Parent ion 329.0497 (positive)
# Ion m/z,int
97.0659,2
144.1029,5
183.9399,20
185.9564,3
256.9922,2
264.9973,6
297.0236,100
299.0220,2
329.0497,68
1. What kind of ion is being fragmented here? [M+H]+
2. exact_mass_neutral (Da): 328.0423
3. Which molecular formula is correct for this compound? C13H17BrN2O3
4. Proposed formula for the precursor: C13H18BrN2O3+
5. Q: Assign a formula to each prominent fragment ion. 297.0236 C12H14BrN2O2+, 264.9973 C11H10BrN2O+, 183.9399 C6H3BrNO+, 144.1029 C7H14NO2+
6. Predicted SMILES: COCC1CC(OC)CN1C(=O)c1cncc(Br)c1
7. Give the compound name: 3-bromo-5-[(2S,4R)-4-methoxy-2-(methoxymethyl)pyrrolidine-1-carbonyl]pyridine
8. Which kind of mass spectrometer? Bruker timsTOF Pro 2
9. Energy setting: 20 eV
10. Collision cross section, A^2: 166.7
